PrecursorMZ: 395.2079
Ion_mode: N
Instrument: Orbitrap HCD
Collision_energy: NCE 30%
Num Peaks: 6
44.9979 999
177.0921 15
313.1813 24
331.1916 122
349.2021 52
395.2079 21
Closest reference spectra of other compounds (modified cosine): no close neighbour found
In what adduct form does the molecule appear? [M+HCOO]-
Formulas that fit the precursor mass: C20H30O5 (+1.1 ppm), C11H24F2N10O (-1.6 ppm), C17H31FO6 (-2.2 ppm), C21H26N4O (-2.8 ppm); 15 CHNOPSFCl formulas within 5 ppm
What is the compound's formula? C20H30O5
Write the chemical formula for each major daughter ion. 349.2021 C20H29O5-, 331.1916 C20H27O4-
Losses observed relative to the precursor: CH2O2 (formic acid from the adduct) to 349.2021
Which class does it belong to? Lipids and lipid-like molecules > Prenol lipids > Diterpenoids
How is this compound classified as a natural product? Terpenoids / Diterpenoids / Kaurane and Phyllocladane diterpenoids
Compound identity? kamebakaurin
Proposed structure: C=C1C(=O)C23C(O)CC4C(C)(C)CCC(O)C4(CO)C2CCC1C3O
Name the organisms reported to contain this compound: Isodon umbrosus, Isodon excisus, Isodon rubescens, among others
